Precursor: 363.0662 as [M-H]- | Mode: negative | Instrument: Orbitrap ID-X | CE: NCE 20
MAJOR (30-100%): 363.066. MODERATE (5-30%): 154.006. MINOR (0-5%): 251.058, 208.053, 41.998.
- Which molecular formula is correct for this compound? C18H18Cl2N2O2
- What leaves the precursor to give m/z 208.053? C7H6ClNO
- Structure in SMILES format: O=C(NCCCCNC(=O)c1cccc(Cl)c1)c1cccc(Cl)c1
